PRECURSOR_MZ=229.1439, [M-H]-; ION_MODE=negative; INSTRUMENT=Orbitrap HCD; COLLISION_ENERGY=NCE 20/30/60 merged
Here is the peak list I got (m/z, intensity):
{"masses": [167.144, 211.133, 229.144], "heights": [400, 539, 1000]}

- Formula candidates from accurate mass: C12H22O4 (-2.7 ppm), C13H23FS (+3.2 ppm)
- What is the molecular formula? C12H22O4
- Identify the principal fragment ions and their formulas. 211.133 C12H19O3-, 167.144 C11H19O-
- What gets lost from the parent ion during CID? H2O (water) to 211.133
- What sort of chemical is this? Fatty acids and conjugates
- Which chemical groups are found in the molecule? carboxylic acid, long alkyl chain
- Can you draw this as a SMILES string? O=C(O)CCCCCCCCCCC(=O)O
- Identify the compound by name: Dodecanedioic acid
